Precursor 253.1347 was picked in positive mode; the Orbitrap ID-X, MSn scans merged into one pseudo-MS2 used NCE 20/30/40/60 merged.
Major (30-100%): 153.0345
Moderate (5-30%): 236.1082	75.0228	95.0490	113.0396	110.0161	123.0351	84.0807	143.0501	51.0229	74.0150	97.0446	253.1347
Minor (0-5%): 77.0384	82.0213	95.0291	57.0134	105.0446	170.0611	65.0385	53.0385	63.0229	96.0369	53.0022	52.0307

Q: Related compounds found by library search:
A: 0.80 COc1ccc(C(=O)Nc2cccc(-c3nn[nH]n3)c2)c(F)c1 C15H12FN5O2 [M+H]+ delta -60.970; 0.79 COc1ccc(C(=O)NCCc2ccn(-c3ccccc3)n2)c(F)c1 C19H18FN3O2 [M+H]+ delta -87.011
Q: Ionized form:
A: [M+H]+
Q: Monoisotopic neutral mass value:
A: 252.1274
Q: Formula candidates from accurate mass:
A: C13H17FN2O2 (+0.1 ppm), C6H17FN8S (-2.7 ppm), C15H21ClO (-2.7 ppm); 7 CHNOPSFCl formulas within 5 ppm
Q: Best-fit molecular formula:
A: C13H17FN2O2
Q: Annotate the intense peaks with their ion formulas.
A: 236.1082 C13H15FNO2+; 153.0345 C8H6FO2+; 113.0396 C6H6FO+; 95.0490 C6H7O+; 75.0228 C6H3+
Q: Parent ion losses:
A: H3N (ammonia) to 236.1082
Q: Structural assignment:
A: COc1ccc(C(=O)NCC2(CN)CC2)cc1F
